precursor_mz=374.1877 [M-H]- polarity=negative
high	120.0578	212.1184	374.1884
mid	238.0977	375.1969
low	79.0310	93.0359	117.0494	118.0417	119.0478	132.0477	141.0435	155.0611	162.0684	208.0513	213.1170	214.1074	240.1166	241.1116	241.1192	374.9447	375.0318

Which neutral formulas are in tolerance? C23H25N3O2 (+0.8 ppm), C14H31ClFN3O5 (+3.6 ppm), C21H30NO3P (-3.6 ppm), C15H26FN5O5 (+8.5 ppm); 59 CHNOPSFCl formulas within 10 ppm. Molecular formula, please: C23H25N3O2. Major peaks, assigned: 238.0977 C14H12N3O-, 212.1184 C13H14N3-, 155.0611 C10H7N2-, 93.0359 C6H5O-. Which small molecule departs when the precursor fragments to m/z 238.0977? C9H12O. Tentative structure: COc1ccc(C(C)C(=O)Nc2c(C)c(C3CC3)nn2-c2ccccc2)cc1. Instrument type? Bruker timsTOF Pro 2. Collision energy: 40 eV. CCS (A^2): 199.2.
